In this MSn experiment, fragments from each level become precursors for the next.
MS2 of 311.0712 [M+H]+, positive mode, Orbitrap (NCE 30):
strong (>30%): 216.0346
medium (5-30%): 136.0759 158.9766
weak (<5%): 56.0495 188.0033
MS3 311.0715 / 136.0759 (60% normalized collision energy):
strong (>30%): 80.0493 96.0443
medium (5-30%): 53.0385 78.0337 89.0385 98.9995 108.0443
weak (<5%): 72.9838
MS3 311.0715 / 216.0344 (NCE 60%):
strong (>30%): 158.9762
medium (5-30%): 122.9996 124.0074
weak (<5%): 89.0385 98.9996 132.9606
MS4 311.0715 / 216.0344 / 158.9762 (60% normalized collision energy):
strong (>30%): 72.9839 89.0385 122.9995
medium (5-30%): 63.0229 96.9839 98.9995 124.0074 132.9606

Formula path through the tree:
C15H17Cl2N2O+, minus C7H7Cl2N gives C8H10NO+
C15H17Cl2N2O+, minus C5H5NO gives C10H12Cl2N+, minus C3H7N gives C7H5Cl2+
So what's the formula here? C15H16Cl2N2O. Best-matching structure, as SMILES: Clc1cccc(CNCCCOc2ccccn2)c1Cl.
